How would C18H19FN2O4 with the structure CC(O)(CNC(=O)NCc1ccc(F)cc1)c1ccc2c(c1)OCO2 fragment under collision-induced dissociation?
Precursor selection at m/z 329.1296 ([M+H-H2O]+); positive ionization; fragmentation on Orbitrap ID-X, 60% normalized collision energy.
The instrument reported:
42.0339	4	C2H4N+
56.0495	23	C3H6N+
79.0543	5	C6H7+
93.0700	4	C7H9+
95.0492	4	C6H7O+
103.0543	100	C8H7+
105.0700	3	C8H9+
107.0492	5	C7H7O+
109.0449	65	C7H6F+
120.0810	43	C8H10N+
131.0493	81	C9H7O+
133.0524	5	C8H7NO+
148.0759	28	C9H10NO+
161.0601	5	C10H9O2+
163.0631	14	C9H9NO2+
178.0866	36	C10H12NO2+
